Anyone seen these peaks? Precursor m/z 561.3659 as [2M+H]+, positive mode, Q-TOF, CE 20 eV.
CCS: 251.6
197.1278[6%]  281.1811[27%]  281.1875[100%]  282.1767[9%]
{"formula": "C15H24N2O3", "fragments": "281.1875 C15H25N2O3+, 197.1278 C10H17N2O2+", "smiles": "CCCCC(=O)NC1CCC(N2C(=O)CCC2=O)CC1", "name": "N-[4-(2,5-dioxopyrrolidin-1-yl)cyclohexyl]pentanamide"}
